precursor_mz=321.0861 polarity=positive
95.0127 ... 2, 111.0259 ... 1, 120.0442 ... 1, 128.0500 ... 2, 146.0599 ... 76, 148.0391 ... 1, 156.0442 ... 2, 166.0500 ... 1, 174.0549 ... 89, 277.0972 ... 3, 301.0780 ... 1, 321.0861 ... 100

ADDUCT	[M+H]+
FORMULA	C18H12N2O4
FRAGMENTS	277.0972 C17H13N2O2+; 174.0549 C10H8NO2+; 146.0599 C9H8NO+
SMILES	O=C(OCc1cc(-c2ccco2)on1)c1ccc2ccccc2n1
INSTRUMENT	Orbitrap ID-X
COLLISION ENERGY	20% (normalized)
